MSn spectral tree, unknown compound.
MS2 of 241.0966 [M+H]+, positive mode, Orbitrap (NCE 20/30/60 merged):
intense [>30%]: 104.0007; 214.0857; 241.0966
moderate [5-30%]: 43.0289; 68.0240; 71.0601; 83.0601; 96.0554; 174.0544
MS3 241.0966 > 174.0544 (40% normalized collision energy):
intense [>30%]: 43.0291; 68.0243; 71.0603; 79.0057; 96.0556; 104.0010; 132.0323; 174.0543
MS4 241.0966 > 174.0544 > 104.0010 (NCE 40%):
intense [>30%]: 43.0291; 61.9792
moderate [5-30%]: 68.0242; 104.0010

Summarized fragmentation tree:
C9H14ClN6+ -(C4H5N)-> C5H9ClN5+
- Based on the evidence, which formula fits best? C9H13ClN6
- Compound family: Organoheterocyclic compounds > Triazines > Aminotriazines
- Candidate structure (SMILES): CCNc1nc(Cl)nc(NC(C)(C)C#N)n1
- Identity: Cyanazine
